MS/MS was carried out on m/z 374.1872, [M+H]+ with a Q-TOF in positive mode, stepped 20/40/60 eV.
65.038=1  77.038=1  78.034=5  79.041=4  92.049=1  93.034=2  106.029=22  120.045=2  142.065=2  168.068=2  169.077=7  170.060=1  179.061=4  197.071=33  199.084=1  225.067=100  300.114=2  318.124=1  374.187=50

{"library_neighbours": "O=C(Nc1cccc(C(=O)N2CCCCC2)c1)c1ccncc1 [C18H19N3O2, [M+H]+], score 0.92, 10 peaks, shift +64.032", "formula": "C23H23N3O2", "smiles": "CCCCN(C(=O)c1cccc(NC(=O)c2ccncc2)c1)c1ccccc1"}
